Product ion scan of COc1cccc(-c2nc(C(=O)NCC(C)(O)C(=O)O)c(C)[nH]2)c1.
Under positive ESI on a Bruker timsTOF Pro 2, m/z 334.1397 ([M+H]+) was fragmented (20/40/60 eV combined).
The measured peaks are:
Minor (≤ 5 %): 117.0575 119.0493 133.0651 144.0682 [C9H8N2+] 146.0601 187.0867 [C11H11N2O+] 288.1347 [C15H18N3O3+] 316.1287 [C16H18N3O4+]. Moderate (5–30 %): 134.0605 160.0760 172.0635 [C10H8N2O+] 174.0552 200.0584 [C11H8N2O2+] 233.0925 334.1405 [C16H20N3O5+]. Major (> 30 %): 215.0821 [C12H11N2O2+].
Collision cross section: 183.5
